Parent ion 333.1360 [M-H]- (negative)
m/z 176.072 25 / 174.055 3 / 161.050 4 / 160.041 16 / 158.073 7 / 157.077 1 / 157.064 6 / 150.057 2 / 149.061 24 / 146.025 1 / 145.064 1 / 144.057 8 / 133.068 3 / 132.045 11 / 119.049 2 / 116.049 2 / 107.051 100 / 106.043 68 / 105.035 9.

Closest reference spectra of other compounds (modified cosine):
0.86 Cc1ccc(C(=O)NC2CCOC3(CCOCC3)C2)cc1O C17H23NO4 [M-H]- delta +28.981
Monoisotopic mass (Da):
334.1430
Elemental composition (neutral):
C19H18N4O2
Identify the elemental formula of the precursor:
C19H17N4O2-
What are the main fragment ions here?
176.072 C10H10NO2-; 107.051 C7H7O-; 106.043 C5H4N3-
Structural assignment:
Cc1ccc(C(=O)N2CCn3c(nnc3-c3ccccc3)C2)cc1O
MS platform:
Bruker timsTOF Pro 2
CE:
60 eV
Collision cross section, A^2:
189.4
